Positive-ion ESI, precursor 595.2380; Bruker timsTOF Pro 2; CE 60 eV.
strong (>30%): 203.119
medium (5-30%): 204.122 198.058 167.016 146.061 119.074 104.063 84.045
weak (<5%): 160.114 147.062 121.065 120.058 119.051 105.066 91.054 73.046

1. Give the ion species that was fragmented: [2M+H]+
2. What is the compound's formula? C13H19N3O3S
3. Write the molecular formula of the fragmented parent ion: C26H39N6O6S2+
4. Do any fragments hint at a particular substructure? 91.054 = benzyl/tropylium
5. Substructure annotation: sulfonamide; urea; benzene ring
6. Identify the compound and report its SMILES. CNS(=O)(=O)Cc1ccc(CNC(=O)N2CCC2)cc1
